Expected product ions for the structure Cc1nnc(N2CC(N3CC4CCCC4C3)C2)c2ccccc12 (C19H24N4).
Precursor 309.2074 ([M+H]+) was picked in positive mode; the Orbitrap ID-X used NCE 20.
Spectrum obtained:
- INTENSE: 309.207 [C19H25N4+]
- MODERATE: 124.112 [C8H14N+]; 198.102 [C12H12N3+]
- FAINT: 172.087 [C10H10N3+]
